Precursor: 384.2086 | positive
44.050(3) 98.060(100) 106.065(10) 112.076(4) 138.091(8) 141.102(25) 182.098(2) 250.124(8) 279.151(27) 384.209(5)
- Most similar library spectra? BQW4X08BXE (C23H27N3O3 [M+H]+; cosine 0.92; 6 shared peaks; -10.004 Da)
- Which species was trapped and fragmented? [M+H]+
- Formulas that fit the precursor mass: C22H26FN3O2 (+1.1 ppm), C17H29F4N3S (-1.3 ppm), C15H34N3O4PS (+1.5 ppm), C14H27F6N3O2 (+1.5 ppm); 27 CHNOPSFCl formulas within 5 ppm
- Formula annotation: C22H26FN3O2
- Precursor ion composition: C22H27FN3O2+
- Is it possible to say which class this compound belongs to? Organoheterocyclic compounds / Azaspirodecane derivatives
- Metabolite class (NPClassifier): Alkaloids; Tryptophan alkaloids; Carboline alkaloids
- What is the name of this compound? Spiramide
- Which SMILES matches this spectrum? O=C1NCN(c2ccccc2)C12CCN(CCCOc1ccc(F)cc1)CC2
- What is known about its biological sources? Spiraea japonica
- Instrument: Orbitrap ID-X
- CE: NCE 30
